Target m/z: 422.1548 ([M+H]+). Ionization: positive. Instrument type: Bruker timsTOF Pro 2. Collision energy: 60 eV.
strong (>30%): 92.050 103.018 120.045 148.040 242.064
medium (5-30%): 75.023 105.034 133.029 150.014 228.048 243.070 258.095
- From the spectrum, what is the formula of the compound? C23H23N3O3S
- Predicted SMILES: COc1ccccc1-c1csc(C2CCCN(C(=O)c3cccc(C(N)=O)c3)C2)n1
